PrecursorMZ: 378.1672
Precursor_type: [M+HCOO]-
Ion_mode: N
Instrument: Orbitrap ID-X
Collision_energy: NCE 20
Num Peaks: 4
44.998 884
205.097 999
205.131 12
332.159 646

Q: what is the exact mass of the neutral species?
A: 333.1689
Q: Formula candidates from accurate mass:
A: C17H23N3O4 (+0.4 ppm), C11H24N7O3P (+3.5 ppm), C18H19N7 (-3.6 ppm), C20H22F3N (-4.3 ppm), C18H24FN3S (+4.5 ppm); 17 CHNOPSFCl formulas within 5 ppm
Q: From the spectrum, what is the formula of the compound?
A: C17H23N3O4
Q: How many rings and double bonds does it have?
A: 8
Q: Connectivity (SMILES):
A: COC(=O)N1CCc2ccc(NC(=O)NC3CCOCC3)cc2C1
